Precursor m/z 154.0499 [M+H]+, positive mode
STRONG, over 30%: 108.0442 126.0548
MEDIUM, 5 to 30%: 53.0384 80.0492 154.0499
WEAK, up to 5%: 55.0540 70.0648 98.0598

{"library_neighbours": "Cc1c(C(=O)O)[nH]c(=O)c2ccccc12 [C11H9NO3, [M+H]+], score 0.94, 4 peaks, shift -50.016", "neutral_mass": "153.0426", "candidate_formulas": "C7H7NO3 (+0.2 ppm), C5H9F2NS (+1.6 ppm)", "formula": "C7H7NO3", "fragments": "126.0548 C6H8NO2+; 108.0442 C6H6NO+; 80.0492 C5H6N+", "smiles": "Cc1cc(C(=O)O)[nH]c(=O)c1", "instrument": "Orbitrap ID-X", "collision_energy": "30% (normalized)"}
